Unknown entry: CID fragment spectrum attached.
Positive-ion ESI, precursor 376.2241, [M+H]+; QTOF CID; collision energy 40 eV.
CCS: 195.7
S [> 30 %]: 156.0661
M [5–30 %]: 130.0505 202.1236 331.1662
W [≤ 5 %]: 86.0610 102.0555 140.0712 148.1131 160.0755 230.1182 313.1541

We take [M+H]+, so the intact neutral weighs 376.2241 - 1.0073 = 375.2168 Da.
At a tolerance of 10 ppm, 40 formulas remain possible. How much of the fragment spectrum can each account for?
C20H29N3O4 +2.7 ppm, 99%
C14H30N7O3P +5.5 ppm, 85%
C13H26FN9O3 +6.8 ppm, 87%
C16H31FN5O2P -8.3 ppm, 88%
Top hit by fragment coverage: C20H29N3O4 [+2.7 ppm, RDBE 8]
Product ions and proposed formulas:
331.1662 C18H23N2O4+, loss of dimethylamine or ethylamine (C2H7N)
230.1182 C14H16NO2+, loss of C6H14N2O2
202.1236 C13H16NO+, loss of C7H14N2O3
156.0661 C7H10NO3+, loss of C13H20N2O
130.0505 C5H8NO3+, loss of C15H22N2O
Fragment-to-structure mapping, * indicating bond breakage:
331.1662 *CCN(CC(=O)O)C(=O)C1CC(=O)N(c2c(C)cc(C)cc2C)C1
230.1182 *C(=O)C1CC(=O)N(c2c(C)cc(C)cc2C)C1
202.1236 *C1CC(=O)N(c2c(C)cc(C)cc2C)C1
130.0505 *CCN(CC(=O)O)C(*)=O
Taken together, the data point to Cc1cc(C)c(N2CC(C(=O)N(CCN(C)C)CC(=O)O)CC2=O)c(C)c1 (C20H29N3O4).
Some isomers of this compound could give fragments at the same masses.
